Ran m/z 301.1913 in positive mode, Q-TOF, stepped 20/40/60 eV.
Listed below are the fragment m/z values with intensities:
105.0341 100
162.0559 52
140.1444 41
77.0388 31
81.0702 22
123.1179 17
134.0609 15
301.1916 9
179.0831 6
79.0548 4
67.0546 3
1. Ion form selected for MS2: [M+H-H2O]+
2. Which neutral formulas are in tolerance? C18H26N2O3 (+0.8 ppm), C16H31O4P (-4.4 ppm), C15H30N2O3S (-9.8 ppm); 17 CHNOPSFCl formulas within 10 ppm
3. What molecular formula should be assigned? C18H26N2O3
4. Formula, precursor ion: C18H25N2O2+
5. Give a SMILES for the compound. CC(O)(CNC(=O)CNC(=O)c1ccccc1)C1CCCCC1
